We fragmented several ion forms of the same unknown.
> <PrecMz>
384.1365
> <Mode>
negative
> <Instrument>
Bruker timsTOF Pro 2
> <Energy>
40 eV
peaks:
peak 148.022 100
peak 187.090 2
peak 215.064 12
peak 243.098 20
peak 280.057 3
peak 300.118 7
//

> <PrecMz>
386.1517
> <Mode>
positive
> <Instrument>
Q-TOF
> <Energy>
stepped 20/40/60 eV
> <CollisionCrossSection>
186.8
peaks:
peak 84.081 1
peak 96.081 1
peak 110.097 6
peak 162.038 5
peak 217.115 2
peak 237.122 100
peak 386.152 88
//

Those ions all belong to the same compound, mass 385.1438 from 384.1365 as [M-H]-; 385.1444 from 386.1517 as [M+H]+.
Proposed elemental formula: C18H22F3N3OS. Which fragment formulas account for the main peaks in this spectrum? from the [M-H]- precursor, 300.118 C16H18N3OS-; 215.064 C12H11N2S-; 148.022 C8H6NS-. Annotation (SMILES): Cc1ccc2sc(CN3CCCC(CNC(=O)CC(F)(F)F)C3)nc2c1.
